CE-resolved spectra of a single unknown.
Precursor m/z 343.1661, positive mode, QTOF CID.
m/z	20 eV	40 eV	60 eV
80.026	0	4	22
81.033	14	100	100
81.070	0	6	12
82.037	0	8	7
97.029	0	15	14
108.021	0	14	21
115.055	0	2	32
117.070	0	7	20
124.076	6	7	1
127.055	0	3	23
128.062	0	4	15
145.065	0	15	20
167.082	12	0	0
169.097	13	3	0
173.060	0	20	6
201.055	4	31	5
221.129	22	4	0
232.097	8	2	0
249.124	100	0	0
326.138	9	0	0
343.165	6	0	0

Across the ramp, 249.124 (C13H17N2O3+) is the base peak at the low end and 81.033 (C5H5O+) at the high end.
- State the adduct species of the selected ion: [M+H]+
- Molecular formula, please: C19H22N2O4
- SMILES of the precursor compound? CC1CCC(C(N)=O)CN1C(=O)c1ccc(COc2ccccc2)o1
